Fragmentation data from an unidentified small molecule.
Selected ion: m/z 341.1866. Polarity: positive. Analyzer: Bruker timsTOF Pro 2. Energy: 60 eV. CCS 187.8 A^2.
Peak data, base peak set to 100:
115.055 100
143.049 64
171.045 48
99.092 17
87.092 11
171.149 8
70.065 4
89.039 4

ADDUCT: [M+H]+
FORMULA: C20H24N2O3
SMILES: O=C(c1ccc2ccccc2c1O)N1CCN(C2CCOCC2)CC1
